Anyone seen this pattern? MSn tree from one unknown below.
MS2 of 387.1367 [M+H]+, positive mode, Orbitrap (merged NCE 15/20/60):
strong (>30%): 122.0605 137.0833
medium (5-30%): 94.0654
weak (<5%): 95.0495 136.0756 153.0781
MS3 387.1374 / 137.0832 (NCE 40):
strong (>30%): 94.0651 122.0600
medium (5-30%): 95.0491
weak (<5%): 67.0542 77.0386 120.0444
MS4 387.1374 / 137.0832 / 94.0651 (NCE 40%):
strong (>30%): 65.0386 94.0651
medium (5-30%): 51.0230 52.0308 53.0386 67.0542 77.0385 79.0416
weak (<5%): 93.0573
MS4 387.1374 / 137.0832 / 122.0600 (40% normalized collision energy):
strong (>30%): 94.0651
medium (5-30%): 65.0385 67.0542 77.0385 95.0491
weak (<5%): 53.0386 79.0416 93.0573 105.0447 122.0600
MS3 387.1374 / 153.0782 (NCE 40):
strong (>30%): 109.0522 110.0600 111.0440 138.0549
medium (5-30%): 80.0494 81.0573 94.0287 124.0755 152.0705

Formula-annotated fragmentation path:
C20H23N2O4S+, minus C12H12NO3S gives C8H11NO+, minus C2H3O gives C6H8N+
C20H23N2O4S+, minus C12H12NO3S gives C8H11NO+, minus CH3 gives C7H8NO+
1. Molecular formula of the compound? C20H22N2O4S
2. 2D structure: c1(OC)ccccc1N(C)S(=O)(=O)c1ccc2c(c1)N(C(=O)C1CC1)CC2
